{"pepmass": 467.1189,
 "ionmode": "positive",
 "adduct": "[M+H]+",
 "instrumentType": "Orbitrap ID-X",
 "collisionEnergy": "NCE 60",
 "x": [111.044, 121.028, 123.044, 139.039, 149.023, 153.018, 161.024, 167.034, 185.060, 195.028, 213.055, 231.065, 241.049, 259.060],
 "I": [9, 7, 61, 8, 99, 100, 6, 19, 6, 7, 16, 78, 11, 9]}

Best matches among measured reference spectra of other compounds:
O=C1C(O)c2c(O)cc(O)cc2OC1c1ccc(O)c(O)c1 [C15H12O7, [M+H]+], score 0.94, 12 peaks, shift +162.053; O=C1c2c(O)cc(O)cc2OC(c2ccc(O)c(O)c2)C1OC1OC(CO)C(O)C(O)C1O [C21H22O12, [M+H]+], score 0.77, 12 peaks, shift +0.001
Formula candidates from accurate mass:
C21H22O12 (+1.1 ppm), C16H23ClN4O10 (+2.9 ppm), C13H27ClN4O10S (-4.3 ppm); 196 CHNOPSFCl formulas within 5 ppm
Neutral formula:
C21H22O12
Connectivity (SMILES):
O=C1c2c(O)cc(OC3OC(CO)C(O)C(O)C3O)cc2OC(c2ccc(O)c(O)c2)C1O
Name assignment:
Taxifolin 7-glucoside
Organisms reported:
Rhododendron prunifolium, Rhododendron bakeri
